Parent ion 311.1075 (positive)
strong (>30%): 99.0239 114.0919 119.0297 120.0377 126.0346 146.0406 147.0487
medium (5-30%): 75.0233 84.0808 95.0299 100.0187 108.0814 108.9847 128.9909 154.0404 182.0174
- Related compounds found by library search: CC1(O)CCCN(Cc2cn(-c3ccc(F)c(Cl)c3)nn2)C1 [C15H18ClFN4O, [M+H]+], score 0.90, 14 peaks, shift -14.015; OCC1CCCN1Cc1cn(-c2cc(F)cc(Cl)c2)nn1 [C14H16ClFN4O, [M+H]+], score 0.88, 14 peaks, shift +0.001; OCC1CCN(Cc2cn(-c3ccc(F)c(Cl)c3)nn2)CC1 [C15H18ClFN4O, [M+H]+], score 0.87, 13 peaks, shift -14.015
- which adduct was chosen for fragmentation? [M+H]+
- Determine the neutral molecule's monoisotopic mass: 310.0997
- Possible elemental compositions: C7H15F5N6S (+1.0 ppm), C14H16ClFN4O (+1.8 ppm), C14H19ClN4S (-5.4 ppm), C17H15ClN4 (+5.5 ppm); 54 CHNOPSFCl formulas within 10 ppm
- Neutral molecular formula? C14H16ClFN4O
- Elucidated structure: OCC1CCCN1Cc1cn(-c2ccc(F)c(Cl)c2)nn1
- Known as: [(2S)-1-{[1-(3-chloro-4-fluorophenyl)-1H-1,2,3-triazol-4-yl]methyl}pyrrolidin-2-yl]methanol
- Instrument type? Bruker timsTOF Pro 2
- CE: 60 eV
- Collision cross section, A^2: 174.9
